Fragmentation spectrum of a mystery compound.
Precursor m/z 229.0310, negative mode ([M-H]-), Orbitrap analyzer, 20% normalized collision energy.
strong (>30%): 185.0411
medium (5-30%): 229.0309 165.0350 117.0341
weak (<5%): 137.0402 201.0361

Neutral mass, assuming [M-H]-: 229.0310 + 1.0073 = 230.0383 Da.
My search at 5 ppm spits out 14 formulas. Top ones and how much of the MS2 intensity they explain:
C13H7FO3 +1.5 ppm, 24%
C6H13ClFN2O2P -1.9 ppm, 100%
C10H8F2O4 -3.4 ppm, 100%
Equal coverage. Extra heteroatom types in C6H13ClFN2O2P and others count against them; C10H8F2O4 stands (-3.4 ppm, RDBE 6).
Which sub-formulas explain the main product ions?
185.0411 C9H7F2O2-, loss of carbon dioxide (CO2)
165.0350 C9H6FO2-, loss of CHFO2
137.0402 C8H6FO-, loss of C2HFO3
117.0341 C8H5O-, loss of C2H2F2O3
Putative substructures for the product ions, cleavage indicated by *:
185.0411 *C1Cc2ccc(OC(F)F)cc2O1
117.0341 *c1ccc2c(c1)OC(*)C2
Conclusion: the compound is O=C(O)C1Cc2ccc(OC(F)F)cc2O1, formula C10H8F2O4.
